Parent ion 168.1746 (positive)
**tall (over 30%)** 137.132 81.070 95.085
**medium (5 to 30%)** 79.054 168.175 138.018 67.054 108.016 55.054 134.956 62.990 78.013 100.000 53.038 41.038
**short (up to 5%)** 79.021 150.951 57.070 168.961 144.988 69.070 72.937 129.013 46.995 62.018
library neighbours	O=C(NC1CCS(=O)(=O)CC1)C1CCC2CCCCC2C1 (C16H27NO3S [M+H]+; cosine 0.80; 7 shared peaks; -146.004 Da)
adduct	[M+H]+
formula	C11H21N
fragments	137.132 C10H17+; 95.085 C7H11+; 81.070 C6H9+
np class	Terpenoids > Monoterpenoids
smiles	CC1(NC)C2CCC(C2)C1(C)C
name	N,2,3,3-tetramethylbicyclo[2.2.1]heptan-2-amine
reported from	Wettsteinia inversa
instrument	Orbitrap ID-X, MSn scans merged into one pseudo-MS2
collision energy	NCE 15/20/40/60 merged
